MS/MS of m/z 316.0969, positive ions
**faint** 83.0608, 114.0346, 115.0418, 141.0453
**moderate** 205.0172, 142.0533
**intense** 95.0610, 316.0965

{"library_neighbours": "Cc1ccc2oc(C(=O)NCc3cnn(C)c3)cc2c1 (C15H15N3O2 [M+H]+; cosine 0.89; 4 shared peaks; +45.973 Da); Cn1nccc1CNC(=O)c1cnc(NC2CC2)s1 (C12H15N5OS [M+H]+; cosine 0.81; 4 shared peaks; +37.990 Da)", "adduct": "[M+H]+", "neutral_mass": "315.0887", "formula": "C15H14ClN5O", "fragments": "205.0172 C10H6ClN2O+; 142.0533 C9H6N2+; 95.0610 C5H7N2+; 83.0608 C4H7N2+", "groups": "amide; benzene ring; imidazole; pyrazole; aryl chloride", "smiles": "Cn1ccnc1CNC(=O)c1ccn(-c2ccc(Cl)cc2)n1", "name": "1-(4-chlorophenyl)-N-[(1-methyl-1H-imidazol-2-yl)methyl]-1H-pyrazole-3-carboxamide", "instrument": "Bruker timsTOF Pro 2", "collision_energy": "20/40/60 eV combined", "ccs": "179.1"}
